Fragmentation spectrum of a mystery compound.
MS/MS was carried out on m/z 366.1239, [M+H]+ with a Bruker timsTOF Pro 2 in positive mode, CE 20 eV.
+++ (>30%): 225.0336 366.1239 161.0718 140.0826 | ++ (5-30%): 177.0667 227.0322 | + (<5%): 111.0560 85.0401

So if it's [M+H]+, the molecule itself is 366.1239 - 1.0073 = 365.1166 Da.
Formula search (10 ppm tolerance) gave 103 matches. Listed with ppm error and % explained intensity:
C15H16F5N3O2 +1.0 ppm, 100%
C13H13F2N9O2 +1.6 ppm, 100%
C15H19N5O4S +2.3 ppm, 100%
Coverage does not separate C15H19N5O4S from C15H16F5N3O2; the formula is C15H19N5O4S (+2.3 ppm, RDBE 9).
My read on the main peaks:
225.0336 C9H9N2O3S+, loss of C6H11N3O
161.0718 C9H9N2O+, loss of C6H11N3O3S
140.0826 C6H10N3O+, loss of C9H10N2O3S
111.0560 C5H7N2O+, loss of C10H13N3O3S
Spectrum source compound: Cn1c(=O)n(C)c2cc(S(=O)(=O)N3CCN4C(=O)NCC4C3)ccc21, C15H19N5O4S.
